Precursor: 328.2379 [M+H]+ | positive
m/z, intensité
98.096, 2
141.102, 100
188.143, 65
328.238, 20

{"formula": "C20H29N3O", "precursor_ion": "C20H30N3O+", "groups": "tertiary amine; urea; benzene ring; piperidine; pyrrolidine", "smiles": "CN1CCCC(NC(=O)N2C3CCC2CC(c2ccccc2)C3)C1", "instrument": "Orbitrap ID-X", "collision_energy": "20% (normalized)"}
